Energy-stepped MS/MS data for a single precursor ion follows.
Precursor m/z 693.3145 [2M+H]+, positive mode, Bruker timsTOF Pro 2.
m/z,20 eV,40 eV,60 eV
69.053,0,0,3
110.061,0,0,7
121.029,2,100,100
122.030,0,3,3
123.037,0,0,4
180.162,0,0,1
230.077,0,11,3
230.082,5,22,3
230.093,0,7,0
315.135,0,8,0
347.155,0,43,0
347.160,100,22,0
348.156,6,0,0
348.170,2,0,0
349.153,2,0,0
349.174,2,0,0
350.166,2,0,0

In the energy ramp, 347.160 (C18H23N2O5+) starts as the base peak and 121.029 (C7H5O2+) ends as it.
Can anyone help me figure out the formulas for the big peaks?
347.160 C18H23N2O5+; 230.082 C13H12NO3+; 121.029 C7H5O2+
Give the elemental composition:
C18H22N2O5
Proposed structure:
COC(=O)CCN(C)C(=O)c1ccc(OCc2c(C)noc2C)cc1
